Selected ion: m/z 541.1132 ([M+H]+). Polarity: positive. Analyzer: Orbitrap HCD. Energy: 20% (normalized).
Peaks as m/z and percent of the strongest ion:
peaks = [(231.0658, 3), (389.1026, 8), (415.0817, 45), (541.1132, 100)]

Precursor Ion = C30H21O10+
Formula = C30H20O10
Rdbe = 21
Class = Flavonoids / Biflavonoids and polyflavonoids
Groups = ketone; phenol; benzene ring
Smiles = O=C1c2c(O)cc(O)cc2OC(c2ccc(O)cc2)C1c1c(O)cc(O)c2c(=O)cc(-c3ccc(O)cc3)oc12
Name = Volkensiflavone
